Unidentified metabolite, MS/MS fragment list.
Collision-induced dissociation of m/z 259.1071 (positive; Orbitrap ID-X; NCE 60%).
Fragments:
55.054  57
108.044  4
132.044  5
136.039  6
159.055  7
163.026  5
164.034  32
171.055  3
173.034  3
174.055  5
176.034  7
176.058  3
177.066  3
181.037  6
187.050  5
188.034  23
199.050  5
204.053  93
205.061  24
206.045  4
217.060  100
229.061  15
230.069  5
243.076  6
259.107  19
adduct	[M+H]+
neutral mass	258.1004
precursor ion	C14H15N2O3+
fragments	243.076 C13H11N2O3+, 229.061 C12H9N2O3+, 217.060 C11H9N2O3+, 205.061 C10H9N2O3+, 204.053 C10H8N2O3+, 188.034 C10H6NO3+, 159.055 C9H7N2O+, 55.054 C4H7+
formula	C14H14N2O3
rdbe	9
groups	carboxylic acid; benzene ring; pyrimidine
smiles	O=C(O)c1ccc2c(=O)n3c(nc2c1)CCCCC3
